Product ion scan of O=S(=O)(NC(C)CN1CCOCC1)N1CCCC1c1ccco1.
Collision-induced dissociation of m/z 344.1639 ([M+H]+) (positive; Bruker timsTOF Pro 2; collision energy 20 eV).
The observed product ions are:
100.076(3) = C5H10NO+
121.065(5) = C8H9O+
138.092(59) = C8H12NO+
207.080(100)
209.077(6)
344.164(14) = C15H26N3O4S+
